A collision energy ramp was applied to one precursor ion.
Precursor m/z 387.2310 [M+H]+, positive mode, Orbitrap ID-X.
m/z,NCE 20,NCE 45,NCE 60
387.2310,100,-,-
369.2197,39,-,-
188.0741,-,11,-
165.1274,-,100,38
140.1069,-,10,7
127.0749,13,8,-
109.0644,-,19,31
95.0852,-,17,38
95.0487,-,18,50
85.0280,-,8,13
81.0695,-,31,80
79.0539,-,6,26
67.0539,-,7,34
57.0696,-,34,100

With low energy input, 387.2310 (C19H35N2O4S+) is the prominent product ion; with high energy input, 57.0696 (C4H9+) is.
Q: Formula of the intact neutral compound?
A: C19H34N2O4S
Q: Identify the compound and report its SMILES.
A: CC(C)(C)CCC1(O)CC(C(=O)N2CCOC3(CCS(=N)(=O)CC3)C2)C1
